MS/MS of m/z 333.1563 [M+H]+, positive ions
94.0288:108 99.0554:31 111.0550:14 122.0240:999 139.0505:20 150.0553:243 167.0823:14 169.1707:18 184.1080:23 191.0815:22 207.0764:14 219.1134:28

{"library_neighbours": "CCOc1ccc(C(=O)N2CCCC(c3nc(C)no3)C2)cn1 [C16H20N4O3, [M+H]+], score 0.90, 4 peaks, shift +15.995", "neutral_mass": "332.1485", "formula": "C16H20N4O4", "fragments": "150.0553 C8H8NO2+, 122.0240 C6H4NO2+, 99.0554 C4H7N2O+, 94.0288 C5H4NO+", "groups": "amide, pyridine, pyrazole", "smiles": "CCOc1ccc(C(=O)NC2COCC2Oc2cnn(C)c2)cn1", "instrument": "Bruker timsTOF Pro 2", "collision_energy": "40 eV", "ccs": "182.2"}
